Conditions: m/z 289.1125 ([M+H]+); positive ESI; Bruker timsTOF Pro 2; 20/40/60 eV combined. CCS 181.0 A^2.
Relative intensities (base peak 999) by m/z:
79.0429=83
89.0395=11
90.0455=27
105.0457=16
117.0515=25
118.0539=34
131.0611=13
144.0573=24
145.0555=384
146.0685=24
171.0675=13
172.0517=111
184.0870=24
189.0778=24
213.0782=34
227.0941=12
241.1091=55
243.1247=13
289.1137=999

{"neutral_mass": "288.1045", "candidate_formulas": "C14H16N4OS (+2.6 ppm), C11H14F2N4O3 (+6.3 ppm), C16H14F2N2O (-7.6 ppm), C16H17ClN2O (+7.9 ppm), C6H15ClF2N8O (+9.3 ppm); 35 CHNOPSFCl formulas within 10 ppm", "formula": "C14H16N4OS", "neutral_losses": "CH4S (methanethiol) to 241.1091", "smiles": "CSC1(CNC(=O)c2cnn(-c3cccnc3)c2)CC1", "name": "N-{[1-(methylsulfanyl)cyclopropyl]methyl}-1-(pyridin-3-yl)-1H-pyrazole-4-carboxamide"}
